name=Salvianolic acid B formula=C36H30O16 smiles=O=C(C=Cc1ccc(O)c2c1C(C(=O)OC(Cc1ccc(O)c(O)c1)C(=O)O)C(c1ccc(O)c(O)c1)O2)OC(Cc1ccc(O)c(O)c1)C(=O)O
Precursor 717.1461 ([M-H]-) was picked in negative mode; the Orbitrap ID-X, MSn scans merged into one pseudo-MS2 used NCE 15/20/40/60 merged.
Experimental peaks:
LARGE [>30%]: m/z 109.029 [C6H5O2-]; 185.023 [C11H5O3-]; 249.055 [C16H9O3-]; 277.050 [C17H9O4-]; 279.029 [C16H7O5-]; 293.045 [C17H9O5-]; 295.060 [C17H11O5-]; 321.040 [C18H9O6-]; 519.093 [C27H19O11-]
MEDIUM [5-30%]: m/z 135.044 [C8H7O2-]; 265.050 [C16H9O4-]; 280.037 [C16H8O5-]
